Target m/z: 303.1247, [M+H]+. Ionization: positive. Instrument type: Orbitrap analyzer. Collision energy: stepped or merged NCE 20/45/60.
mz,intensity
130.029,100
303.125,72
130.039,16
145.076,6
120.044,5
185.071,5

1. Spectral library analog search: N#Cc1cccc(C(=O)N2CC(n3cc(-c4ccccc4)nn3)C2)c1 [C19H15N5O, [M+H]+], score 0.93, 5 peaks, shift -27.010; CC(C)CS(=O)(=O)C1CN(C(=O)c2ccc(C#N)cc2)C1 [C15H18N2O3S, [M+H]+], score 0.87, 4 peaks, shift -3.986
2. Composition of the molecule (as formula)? C18H14N4O
3. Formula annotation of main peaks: 185.071 C11H9N2O+, 145.076 C9H9N2+, 130.029 C8H4NO+, 120.044 C7H6NO+
4. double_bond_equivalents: 14
5. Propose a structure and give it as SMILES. N#Cc1cccc(C(=O)N2CC(n3cnc4ccccc43)C2)c1
